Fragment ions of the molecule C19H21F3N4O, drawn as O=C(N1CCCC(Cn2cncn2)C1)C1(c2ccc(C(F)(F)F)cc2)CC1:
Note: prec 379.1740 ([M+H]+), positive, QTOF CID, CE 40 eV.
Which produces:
116.0625 0.023; 165.0516 0.329 (C10H7F2+); 185.0580 1.000 (C10H8F3+); 213.0530 0.047 (C11H8F3O+); 359.1698 0.050 (C19H21F2N4O+)
CCS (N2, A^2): 189.0
